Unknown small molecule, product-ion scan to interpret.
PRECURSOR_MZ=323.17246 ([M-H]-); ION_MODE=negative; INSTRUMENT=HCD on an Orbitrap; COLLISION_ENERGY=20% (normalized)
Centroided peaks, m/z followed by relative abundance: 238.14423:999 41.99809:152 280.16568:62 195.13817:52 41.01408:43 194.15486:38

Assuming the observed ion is [M-H]-, M is 323.17246 + 1.0073 = 324.1797 Da.
For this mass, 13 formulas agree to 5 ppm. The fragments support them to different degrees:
C15H24N4O4 -0.1 ppm, 100%
C13H26F2N4OS +0.6 ppm, 100%
C9H25N8O3P +3.1 ppm, 100%
Candidate C15H24N4O4 preferred (-0.1 ppm, RDBE 6); candidates such as C9H25N8O3P achieve the same coverage only with more heteroatom kinds.
Key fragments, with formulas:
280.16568 C14H22N3O3-, loss of isocyanic acid (CHNO)
195.13817 C12H19O2-, loss of C3H4N4O2
194.15486 C12H20NO-, loss of C3H3N3O3
41.99809 CNO-, loss of C14H23N3O3; cyanate
41.01408 CHN2-, loss of C14H22N2O4
Possible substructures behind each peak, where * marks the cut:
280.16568 *c1noc(C(CCCC2CCCCC2)CC(=O)NO)n1
194.15486 *NC(=O)CC(*)CCCC1CCCCC1
With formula C15H24N4O4, the structure that explains the spectrum is NC(=O)c1noc(C(CCCC2CCCCC2)CC(=O)NO)n1.
